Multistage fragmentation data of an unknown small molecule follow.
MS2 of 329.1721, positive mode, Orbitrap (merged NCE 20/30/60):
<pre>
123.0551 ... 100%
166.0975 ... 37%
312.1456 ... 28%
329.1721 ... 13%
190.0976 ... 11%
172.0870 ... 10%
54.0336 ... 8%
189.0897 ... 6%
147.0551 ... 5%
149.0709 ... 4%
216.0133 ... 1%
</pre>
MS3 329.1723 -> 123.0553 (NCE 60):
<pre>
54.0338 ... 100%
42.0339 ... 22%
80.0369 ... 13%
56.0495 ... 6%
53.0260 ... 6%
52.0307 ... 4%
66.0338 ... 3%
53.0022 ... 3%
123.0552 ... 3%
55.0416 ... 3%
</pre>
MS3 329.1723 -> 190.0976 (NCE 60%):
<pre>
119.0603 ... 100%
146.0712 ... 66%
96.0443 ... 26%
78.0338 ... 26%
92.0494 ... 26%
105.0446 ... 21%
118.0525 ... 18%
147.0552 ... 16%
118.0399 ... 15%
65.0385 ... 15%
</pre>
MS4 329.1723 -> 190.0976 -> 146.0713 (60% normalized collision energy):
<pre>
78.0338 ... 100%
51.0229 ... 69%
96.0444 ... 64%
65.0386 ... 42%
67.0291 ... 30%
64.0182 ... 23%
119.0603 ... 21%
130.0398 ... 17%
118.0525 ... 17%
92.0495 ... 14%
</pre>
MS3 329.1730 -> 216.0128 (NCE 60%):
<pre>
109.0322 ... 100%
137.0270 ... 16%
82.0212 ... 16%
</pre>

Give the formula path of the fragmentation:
C16H21N6O2+ -(C10H14N4O)-> C6H7N2O+
C16H21N6O2+ -(C6H9N3O)-> C10H12N3O+ -(C2H4O)-> C8H8N3+
- Adduct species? [M+H]+
- Elemental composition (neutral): C16H20N6O2
- Compound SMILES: Cc1cc(C(=O)N2CCN(c3ncccc3C(N)=O)CC2)n(C)n1
